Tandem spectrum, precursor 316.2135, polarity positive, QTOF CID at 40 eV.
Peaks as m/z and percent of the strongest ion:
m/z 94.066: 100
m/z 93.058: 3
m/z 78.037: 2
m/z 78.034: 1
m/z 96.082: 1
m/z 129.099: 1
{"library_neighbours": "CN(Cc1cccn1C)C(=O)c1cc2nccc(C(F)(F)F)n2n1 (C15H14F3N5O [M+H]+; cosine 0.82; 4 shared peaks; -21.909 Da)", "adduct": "[M+H]+", "formula": "C17H25N5O", "precursor_ion": "C17H26N5O+", "smiles": "C1(=O)CCC(CNCc2ccn(C)c2)C(c2nccn2C)N1C"}
